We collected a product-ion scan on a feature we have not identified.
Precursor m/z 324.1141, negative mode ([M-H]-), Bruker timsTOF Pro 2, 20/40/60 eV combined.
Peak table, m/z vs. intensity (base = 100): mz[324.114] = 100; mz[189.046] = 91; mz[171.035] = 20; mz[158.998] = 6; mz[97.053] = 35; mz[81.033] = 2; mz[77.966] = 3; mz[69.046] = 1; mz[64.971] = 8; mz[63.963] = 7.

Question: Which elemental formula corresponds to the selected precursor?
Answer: C13H18N5O3S-
Question: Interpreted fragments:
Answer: 171.035 C5H7N4OS-; 158.998 C3H3N4O2S-; 97.053 C3H5N4-; 64.971 HO2S-; 63.963 O2S-
Question: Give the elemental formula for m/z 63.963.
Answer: O2S-
Question: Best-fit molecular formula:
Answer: C13H19N5O3S
Question: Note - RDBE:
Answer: 7
Question: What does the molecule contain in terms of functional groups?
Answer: sulfonamide, pyrrolidine, furan
Question: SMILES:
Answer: CCn1cnnc1CNS(=O)(=O)N1CCCC1c1ccco1
Question: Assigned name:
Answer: N-[(4-ethyl-4H-1,2,4-triazol-3-yl)methyl]-2-(furan-2-yl)pyrrolidine-1-sulfonamide
